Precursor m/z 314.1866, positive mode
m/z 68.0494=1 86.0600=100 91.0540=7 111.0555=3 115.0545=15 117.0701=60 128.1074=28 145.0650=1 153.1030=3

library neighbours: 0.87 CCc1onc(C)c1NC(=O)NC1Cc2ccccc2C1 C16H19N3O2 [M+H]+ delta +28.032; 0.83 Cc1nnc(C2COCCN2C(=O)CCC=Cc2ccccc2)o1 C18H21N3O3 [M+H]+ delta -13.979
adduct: [M+H]+
formula: C18H23N3O2
smiles: CC(C)N1CCOC(c2noc(C3(c4ccccc4)CC3)n2)C1
name: 2-[5-(1-phenylcyclopropyl)-1,2,4-oxadiazol-3-yl]-4-(propan-2-yl)morpholine
instrument: Bruker timsTOF Pro 2
collision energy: 40 eV
ccs: 185.2
